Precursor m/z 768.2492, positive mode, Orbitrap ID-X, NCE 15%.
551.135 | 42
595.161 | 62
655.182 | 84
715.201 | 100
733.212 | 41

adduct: [M+NH4]+
formula: C38H38O16
fragments: 733.212 C38H37O15+; 715.201 C38H35O14+; 655.182 C36H31O12+; 595.161 C34H27O10+
class: Lignans, neolignans and related compounds
np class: Polyketides / Polycyclic aromatic polyketides / Angucyclines
name: Julichrome Q3-3
smiles: CC(=O)OC(C)C1C(C)(O)CC(=O)C23OC12C(=O)c1ccc(-c2ccc4c(c2O)C(O)C25OC2(C4=O)C(C(C)OC(C)=O)C(C)(O)CC5=O)c(O)c1C3O
